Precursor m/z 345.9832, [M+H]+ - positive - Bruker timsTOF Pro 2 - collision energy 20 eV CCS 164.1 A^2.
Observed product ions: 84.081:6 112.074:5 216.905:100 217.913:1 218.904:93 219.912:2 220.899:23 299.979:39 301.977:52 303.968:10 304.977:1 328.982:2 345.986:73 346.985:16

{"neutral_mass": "344.9767", "neutral_losses": "CH2O2 (formic acid (or H2O + CO)) to 299.979", "formula": "C13H13BrClNO3", "rdbe": "7", "groups": "carboxylic acid, amide, benzene ring, pyrrolidine, aryl chloride, aryl bromide", "smiles": "CC1(C(=O)O)CCN(C(=O)c2cc(Cl)ccc2Br)C1"}
